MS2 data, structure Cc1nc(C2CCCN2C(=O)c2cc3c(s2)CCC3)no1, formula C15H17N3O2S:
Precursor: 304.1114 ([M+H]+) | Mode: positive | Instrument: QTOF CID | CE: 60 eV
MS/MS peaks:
medium (5 to 30%): [77.0395 / 79.0551 / 123.0272]
strong (over 30%): [151.0217]
CCS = 167.5
